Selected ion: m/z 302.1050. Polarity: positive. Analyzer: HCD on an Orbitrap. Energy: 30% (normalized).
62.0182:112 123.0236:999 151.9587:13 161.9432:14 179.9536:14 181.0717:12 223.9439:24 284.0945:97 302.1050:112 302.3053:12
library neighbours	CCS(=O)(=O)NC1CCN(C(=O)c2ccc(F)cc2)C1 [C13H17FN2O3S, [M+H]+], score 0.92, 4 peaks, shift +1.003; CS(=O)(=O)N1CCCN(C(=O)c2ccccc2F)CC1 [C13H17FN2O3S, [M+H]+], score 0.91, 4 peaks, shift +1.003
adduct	[M+H]+
candidate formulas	C14H12FN5O2 (+0.7 ppm), C11H21F2NO2S2 (-1.5 ppm), C9H15F4N5S (-2.3 ppm), C11H13F2N5O3 (-3.1 ppm); 15 CHNOPSFCl formulas within 5 ppm
formula	C14H12FN5O2
fragments	284.0945 C14H11FN5O+, 123.0236 C7H4FO+
smiles	c1(F)ccccc1C(=O)Nc1nc2nc(C)c(C)c(=O)n2[nH]1
